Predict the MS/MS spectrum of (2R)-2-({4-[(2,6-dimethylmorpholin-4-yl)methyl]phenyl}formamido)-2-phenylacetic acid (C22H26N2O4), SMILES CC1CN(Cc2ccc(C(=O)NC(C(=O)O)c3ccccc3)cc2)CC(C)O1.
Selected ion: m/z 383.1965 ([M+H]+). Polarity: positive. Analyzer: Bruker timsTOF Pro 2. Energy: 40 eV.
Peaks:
mz 91.055 abund 100
mz 104.050 abund 31
mz 106.065 abund 21
mz 114.092 abund 10
mz 118.042 abund 33
mz 119.049 abund 19
mz 150.056 abund 10
mz 179.086 abund 13
mz 194.097 abund 9
mz 196.113 abund 21
mz 206.097 abund 16
mz 207.081 abund 14
mz 222.092 abund 19
mz 224.107 abund 85
mz 250.087 abund 10
mz 268.097 abund 14
Ion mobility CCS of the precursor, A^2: 208.8
